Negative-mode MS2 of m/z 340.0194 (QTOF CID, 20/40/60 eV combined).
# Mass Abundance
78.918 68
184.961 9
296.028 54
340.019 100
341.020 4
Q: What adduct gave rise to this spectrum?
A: [M-H]-
Q: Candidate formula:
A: C14H16BrNO4
Q: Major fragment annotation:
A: 296.028 C13H15BrNO2-, 184.961 C7H6BrO-, 78.918 Br-
Q: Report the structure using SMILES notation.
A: COc1cc(Br)ccc1C(=O)N1CCCC(C(=O)O)C1
Q: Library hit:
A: 1-(4-bromo-2-methoxybenzoyl)piperidine-3-carboxylic acid
